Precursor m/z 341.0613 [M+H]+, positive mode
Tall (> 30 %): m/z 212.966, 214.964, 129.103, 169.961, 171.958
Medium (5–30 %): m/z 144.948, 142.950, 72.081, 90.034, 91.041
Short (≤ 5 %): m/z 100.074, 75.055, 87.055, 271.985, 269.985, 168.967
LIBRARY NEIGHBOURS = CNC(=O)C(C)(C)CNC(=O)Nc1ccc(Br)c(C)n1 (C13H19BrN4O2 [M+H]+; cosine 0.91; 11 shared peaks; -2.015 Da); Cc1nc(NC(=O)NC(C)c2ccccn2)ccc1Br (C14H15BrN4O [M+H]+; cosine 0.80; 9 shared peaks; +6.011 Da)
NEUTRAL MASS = 340.0535
FORMULA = C13H17BrN4O2
FRAGMENTS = 212.966 C7H6BrN2O+; 169.961 C6H5BrN+; 129.103 C6H13N2O+; 100.074 C5H10NO+; 91.041 C6H5N+; 90.034 C6H4N+; 75.055 C2H7N2O+; 72.081 C4H10N+
RDBE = 7
GROUPS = amide; urea; pyridine; aryl bromide
SMILES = Cc1nc(NC(=O)NCC(=O)NCC2CC2)ccc1Br
INSTRUMENT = Bruker timsTOF Pro 2
COLLISION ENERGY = 20/40/60 eV combined
CCS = 174.2
